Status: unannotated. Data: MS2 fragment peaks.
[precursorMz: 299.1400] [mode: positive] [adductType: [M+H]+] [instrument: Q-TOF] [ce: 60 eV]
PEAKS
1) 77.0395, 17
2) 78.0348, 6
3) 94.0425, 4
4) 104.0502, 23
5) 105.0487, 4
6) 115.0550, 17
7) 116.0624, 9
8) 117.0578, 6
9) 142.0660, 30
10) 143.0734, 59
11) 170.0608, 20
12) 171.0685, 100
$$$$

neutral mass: 298.1317
fragments: 171.0685 C11H9NO+; 170.0608 C11H8NO+; 143.0734 C10H9N+; 142.0660 C10H8N+; 77.0395 C6H5+
formula: C17H18N2O3
smiles: CC1(CO)CCN1C(=O)c1ccnc(Oc2ccccc2)c1
